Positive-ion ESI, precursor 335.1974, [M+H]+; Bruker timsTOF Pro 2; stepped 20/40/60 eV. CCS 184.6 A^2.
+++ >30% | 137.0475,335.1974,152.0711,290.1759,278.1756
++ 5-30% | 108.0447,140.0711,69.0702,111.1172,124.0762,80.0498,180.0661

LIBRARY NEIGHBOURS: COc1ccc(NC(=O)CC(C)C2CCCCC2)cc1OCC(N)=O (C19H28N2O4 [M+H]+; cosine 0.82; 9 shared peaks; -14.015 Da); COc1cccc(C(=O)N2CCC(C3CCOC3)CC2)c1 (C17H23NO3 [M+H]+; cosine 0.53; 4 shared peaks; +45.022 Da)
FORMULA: C18H26N2O4
GROUPS: amide, methoxy, benzene ring
SMILES: COc1ccc(NC(=O)CC2CCCC(C)C2)cc1OCC(N)=O
NAME: 2-{2-methoxy-5-[2-(3-methylcyclohexyl)acetamido]phenoxy}acetamide
